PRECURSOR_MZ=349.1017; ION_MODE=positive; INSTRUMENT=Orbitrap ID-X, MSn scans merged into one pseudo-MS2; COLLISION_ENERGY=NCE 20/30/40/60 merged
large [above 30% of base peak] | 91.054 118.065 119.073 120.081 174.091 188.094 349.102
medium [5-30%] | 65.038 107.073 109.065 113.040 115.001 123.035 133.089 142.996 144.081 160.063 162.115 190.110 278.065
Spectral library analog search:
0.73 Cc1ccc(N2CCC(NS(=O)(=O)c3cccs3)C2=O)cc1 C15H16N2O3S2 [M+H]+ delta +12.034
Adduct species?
[M+H]+
Exact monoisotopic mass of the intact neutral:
348.0944
Candidate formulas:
C17H17FN2O3S (+0.1 ppm), C18H21O3PS (-1.4 ppm), C10H23ClFN4O2PS (-2.2 ppm); 53 CHNOPSFCl formulas within 5 ppm
Formula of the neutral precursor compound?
C17H17FN2O3S
Ring/double-bond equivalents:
10
Annotation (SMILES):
Cc1ccc(N2CCC(NS(=O)(=O)c3cccc(F)c3)C2=O)cc1
What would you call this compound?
3-FLUORO-N-[1-(4-METHYLPHENYL)-2-OXOPYRROLIDIN-3-YL]BENZENE-1-SULFONAMIDE
